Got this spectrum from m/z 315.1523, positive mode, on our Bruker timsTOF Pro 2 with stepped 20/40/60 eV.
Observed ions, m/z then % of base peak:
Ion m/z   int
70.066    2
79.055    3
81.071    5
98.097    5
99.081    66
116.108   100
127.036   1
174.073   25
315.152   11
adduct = [M+H]+
precursor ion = C15H21F2N2O3+
fragments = 174.073 C8H10F2NO+; 116.108 C6H14NO+; 99.081 C6H11O+; 98.097 C6H12N+; 81.071 C6H9+
formula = C15H20F2N2O3
rdbe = 6
groups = urea, benzene ring, aryl fluoride
smiles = CC(NC(=O)NCCOc1ccc(F)c(F)c1)C1CCCO1
